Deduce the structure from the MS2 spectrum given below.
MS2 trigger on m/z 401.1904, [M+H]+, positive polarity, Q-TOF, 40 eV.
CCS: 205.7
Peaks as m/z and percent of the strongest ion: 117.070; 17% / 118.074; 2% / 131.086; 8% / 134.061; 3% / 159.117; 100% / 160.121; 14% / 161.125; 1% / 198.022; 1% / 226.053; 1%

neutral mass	400.1821
precursor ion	C22H29N2O3S+
fragments	159.117 C12H15+, 131.086 C10H11+, 117.070 C9H9+
formula	C22H28N2O3S
rdbe	10
smiles	Cc1ccc(S(=O)(=O)N(C)C)cc1C(=O)NC(C)c1ccc2c(c1)CCCC2
